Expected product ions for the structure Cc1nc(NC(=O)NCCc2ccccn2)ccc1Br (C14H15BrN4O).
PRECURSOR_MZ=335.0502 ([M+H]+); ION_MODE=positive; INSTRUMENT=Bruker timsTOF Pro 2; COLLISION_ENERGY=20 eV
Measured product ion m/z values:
(106.066 18); (123.092 100); (149.072 13); (186.988 6); (212.966 47); (335.050 6)
